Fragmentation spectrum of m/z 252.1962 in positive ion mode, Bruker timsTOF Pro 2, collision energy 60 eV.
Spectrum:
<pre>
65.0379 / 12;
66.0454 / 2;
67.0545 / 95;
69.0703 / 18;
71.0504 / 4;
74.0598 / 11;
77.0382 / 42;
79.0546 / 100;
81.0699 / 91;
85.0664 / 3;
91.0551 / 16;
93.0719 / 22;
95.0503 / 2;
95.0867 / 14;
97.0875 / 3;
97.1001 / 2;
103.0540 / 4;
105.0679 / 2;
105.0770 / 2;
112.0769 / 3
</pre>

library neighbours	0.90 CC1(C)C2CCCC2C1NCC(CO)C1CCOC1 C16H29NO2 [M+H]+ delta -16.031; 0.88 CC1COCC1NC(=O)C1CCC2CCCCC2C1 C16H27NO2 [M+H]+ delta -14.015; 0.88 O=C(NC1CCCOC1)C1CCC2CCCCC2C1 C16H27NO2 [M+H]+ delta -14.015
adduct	[M+H]+
formula	C15H25NO2
fragments	81.0699 C6H9+, 79.0546 C6H7+, 67.0545 C5H7+
name	N-(2-tert-butyloxan-4-yl)cyclopent-3-ene-1-carboxamide
smiles	C(=O)(NC1CCOC(C(C)(C)C)C1)C1CC=CC1
